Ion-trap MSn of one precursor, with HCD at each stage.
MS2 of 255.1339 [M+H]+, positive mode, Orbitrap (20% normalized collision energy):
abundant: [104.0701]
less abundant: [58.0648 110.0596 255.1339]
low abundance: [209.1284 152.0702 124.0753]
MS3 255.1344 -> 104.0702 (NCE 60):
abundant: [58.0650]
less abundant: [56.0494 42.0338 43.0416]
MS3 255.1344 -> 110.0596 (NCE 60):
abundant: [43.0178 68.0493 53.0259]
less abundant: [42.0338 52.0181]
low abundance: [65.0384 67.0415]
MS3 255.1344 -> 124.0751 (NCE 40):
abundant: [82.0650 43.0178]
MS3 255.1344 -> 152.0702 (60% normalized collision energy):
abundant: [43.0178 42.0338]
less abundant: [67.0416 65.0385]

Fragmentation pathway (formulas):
C12H19N2O4+ -(C8H9NO2)-> C4H10NO2+
C12H19N2O4+ -(C6H11NO3)-> C6H8NO+
C12H19N2O4+ -(C5H9NO3)-> C7H10NO+
C12H19N2O4+ -(C4H9NO2)-> C8H10NO2+
What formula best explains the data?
C12H18N2O4
Please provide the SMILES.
Cc1noc(C)c1CCC(=O)N(C)C(C)C(=O)O
